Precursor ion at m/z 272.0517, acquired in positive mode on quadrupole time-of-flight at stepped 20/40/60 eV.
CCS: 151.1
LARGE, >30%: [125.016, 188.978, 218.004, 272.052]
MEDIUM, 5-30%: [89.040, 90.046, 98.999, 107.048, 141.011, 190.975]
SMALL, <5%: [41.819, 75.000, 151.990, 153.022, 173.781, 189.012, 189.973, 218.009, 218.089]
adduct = [M+H-NH3]+
formula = C12H17ClN2O2S
groups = primary amine; sulfonamide; benzene ring; piperidine; aryl chloride
smiles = Cc1ccc(S(=O)(=O)N2CCC(N)CC2)c(Cl)c1
